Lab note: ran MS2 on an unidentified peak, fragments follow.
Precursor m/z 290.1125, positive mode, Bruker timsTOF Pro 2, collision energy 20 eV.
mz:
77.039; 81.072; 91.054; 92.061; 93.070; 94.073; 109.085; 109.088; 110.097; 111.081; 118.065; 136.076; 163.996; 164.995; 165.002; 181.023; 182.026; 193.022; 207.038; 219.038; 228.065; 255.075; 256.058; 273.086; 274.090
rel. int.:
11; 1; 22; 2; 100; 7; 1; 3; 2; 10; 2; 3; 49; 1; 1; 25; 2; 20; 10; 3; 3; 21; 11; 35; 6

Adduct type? [M+H]+
Molecular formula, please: C12H14F3N3O2
Groups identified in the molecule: amide; primary amine; trifluoromethyl
Chemical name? N-{3-aminospiro[3.3]heptan-1-yl}-2-(trifluoromethyl)-1,3-oxazole-4-carboxamide
Write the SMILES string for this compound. C1(N)CC(NC(=O)c2coc(C(F)(F)F)n2)C12CCC2
